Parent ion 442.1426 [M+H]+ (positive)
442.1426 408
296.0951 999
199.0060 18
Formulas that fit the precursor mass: C10H23F4N9O2S2 (+0.2 ppm), C11H27F3N7O2PS2 (-0.9 ppm), C22H23N3O5S (-1.2 ppm), C16H26Cl2FN5O4 (+1.7 ppm); 120 CHNOPSFCl formulas within 5 ppm. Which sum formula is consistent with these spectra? C22H23N3O5S. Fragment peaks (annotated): 296.0951 C14H18NO4S+. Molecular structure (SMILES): O=c1c2ccccc2ncn1CC1CCN(S(=O)(=O)c2ccc3c(c2)OCCO3)CC1. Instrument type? Orbitrap ID-X. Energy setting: 20% (normalized).
